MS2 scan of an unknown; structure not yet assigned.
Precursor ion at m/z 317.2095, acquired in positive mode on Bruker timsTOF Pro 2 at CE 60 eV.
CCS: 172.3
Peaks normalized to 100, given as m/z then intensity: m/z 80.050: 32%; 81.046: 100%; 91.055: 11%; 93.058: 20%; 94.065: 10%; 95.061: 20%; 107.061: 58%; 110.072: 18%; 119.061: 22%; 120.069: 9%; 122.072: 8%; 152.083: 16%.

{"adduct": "[M+H]+", "formula": "C16H24N6O", "smiles": "CN(Cc1ccnn1CC1CC1)CC1OCCC1c1ncn[nH]1"}
